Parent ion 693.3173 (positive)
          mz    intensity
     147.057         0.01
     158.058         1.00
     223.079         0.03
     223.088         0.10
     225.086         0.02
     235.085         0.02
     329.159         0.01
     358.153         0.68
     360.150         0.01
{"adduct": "[2M+Na]+", "formula": "C20H21N3O2", "precursor_ion": "C40H42N6NaO4+", "fragments": "358.153 C20H21N3NaO2+; 158.058 C8H9NNaO+", "groups": "amide, benzene ring, pyridine, indole", "smiles": "c1c(C(=O)NCc2c(C)cc(C)[nH]c2=O)c2ccccc2n1CC=C", "instrument": "Bruker timsTOF Pro 2", "collision_energy": "60 eV", "ccs": "256.9"}
